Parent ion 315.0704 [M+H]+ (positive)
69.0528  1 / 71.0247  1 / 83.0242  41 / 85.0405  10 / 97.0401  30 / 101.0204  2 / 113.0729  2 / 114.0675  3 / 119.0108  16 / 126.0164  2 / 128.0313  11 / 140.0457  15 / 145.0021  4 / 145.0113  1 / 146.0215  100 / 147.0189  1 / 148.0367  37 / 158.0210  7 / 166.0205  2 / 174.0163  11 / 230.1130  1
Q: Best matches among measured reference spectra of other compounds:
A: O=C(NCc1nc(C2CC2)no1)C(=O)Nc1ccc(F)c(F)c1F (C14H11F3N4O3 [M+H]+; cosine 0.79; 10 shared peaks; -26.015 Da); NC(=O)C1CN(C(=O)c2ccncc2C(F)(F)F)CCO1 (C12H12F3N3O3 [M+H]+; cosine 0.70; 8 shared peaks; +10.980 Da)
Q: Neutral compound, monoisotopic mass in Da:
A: 314.0627
Q: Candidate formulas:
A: C12H9F3N4O3 (+1.4 ppm), C8H14F4O8 (+2.0 ppm), C8H15ClF4N2O4 (-8.0 ppm); 72 CHNOPSFCl formulas within 10 ppm
Q: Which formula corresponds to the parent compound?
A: C12H9F3N4O3
Q: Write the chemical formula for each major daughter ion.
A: 148.0367 C6H5F3N+; 146.0215 C6H3F3N+; 140.0457 C5H6N3O2+; 97.0401 C4H5N2O+; 83.0242 C3H3N2O+
Q: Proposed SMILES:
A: Fc1cc(F)c(F)cc1NC(=O)C(=O)NCc1nc(C)no1
Q: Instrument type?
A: Bruker timsTOF Pro 2
Q: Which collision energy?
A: 40 eV
Q: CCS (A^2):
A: 169.2
